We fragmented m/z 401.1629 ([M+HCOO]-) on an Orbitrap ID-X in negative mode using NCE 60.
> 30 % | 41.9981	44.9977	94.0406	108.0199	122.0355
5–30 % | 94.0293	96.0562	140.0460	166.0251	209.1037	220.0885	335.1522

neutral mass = 356.1660
formula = C16H22F2N4O3
groups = amide; morpholine; pyrazole
smiles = O=C(Nc1ccn(CC(=O)N2CCOCC2)n1)C1CCC(F)(F)CC1
